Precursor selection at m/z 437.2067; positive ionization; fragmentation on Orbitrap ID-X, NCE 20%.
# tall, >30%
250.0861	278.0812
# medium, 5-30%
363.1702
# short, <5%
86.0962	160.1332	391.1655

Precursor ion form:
[M+H]+
Neutral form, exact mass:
436.1998
What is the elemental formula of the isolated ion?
C25H29N2O5+
Annotate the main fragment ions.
363.1702 C22H23N2O3+, 278.0812 C17H12NO3+, 250.0861 C16H12NO2+, 86.0962 C5H12N+
Composition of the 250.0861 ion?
C16H12NO2+
Product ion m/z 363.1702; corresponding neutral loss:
C3H6O2
What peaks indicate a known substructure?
86.0962 = leucine/isoleucine immonium
Composition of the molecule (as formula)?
C25H28N2O5
RDB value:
13
Annotated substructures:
ester; amide; imide; benzene ring
SMILES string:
CCOC(=O)C(CC(C)C)NC(=O)C(Cc1ccccc1)N1C(=O)c2ccccc2C1=O
